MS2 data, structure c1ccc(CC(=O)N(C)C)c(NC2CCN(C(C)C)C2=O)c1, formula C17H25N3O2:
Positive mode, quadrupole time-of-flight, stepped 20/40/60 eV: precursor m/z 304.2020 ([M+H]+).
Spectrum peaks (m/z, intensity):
259.1451 : 1.00 (C15H19N2O2+); 132.0813 : 0.89 (C9H10N+); 160.0763 : 0.36 (C10H10NO+); 217.0977 : 0.23 (C12H13N2O2+); 117.0577 : 0.14 (C8H7N+); 72.0811 : 0.09 (C4H10N+); 144.0814 : 0.09 (C10H10N+); 304.2029 : 0.07 (C17H26N3O2+); 91.0545 : 0.06 (C7H7+); 189.1030 : 0.05 (C11H13N2O+); 231.1493 : 0.04 (C14H19N2O+); 106.0652 : 0.02 (C7H8N+)
